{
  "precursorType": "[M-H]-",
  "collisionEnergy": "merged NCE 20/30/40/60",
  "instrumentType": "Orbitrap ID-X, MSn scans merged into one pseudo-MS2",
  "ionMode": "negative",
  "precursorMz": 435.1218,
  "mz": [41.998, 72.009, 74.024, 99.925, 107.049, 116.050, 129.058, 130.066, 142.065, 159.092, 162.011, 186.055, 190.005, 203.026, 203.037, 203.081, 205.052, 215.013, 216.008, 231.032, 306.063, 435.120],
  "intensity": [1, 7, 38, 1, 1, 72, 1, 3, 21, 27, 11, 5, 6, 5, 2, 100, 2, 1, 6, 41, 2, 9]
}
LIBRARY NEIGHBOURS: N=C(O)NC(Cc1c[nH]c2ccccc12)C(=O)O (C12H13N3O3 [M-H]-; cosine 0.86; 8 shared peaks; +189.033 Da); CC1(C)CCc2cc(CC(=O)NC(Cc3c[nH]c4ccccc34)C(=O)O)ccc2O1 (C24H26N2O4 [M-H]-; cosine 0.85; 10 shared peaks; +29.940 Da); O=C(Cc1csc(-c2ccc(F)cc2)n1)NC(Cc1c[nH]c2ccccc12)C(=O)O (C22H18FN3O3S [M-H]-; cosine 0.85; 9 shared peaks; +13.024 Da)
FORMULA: C23H21ClN4O3
FRAGMENTS: 203.081 C11H11N2O2-, 186.055 C11H8NO2-, 162.011 C9H5ClN-, 159.092 C10H11N2-, 142.065 C10H8N-, 116.050 C8H6N-, 74.024 C2H4NO2-, 72.009 C2H2NO2-
DIAGNOSTIC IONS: 74.024 = glycinate
SMILES: Cc1[nH]nc(-c2ccc(Cl)cc2)c1CC(=O)NC(Cc1c[nH]c2ccccc12)C(=O)O
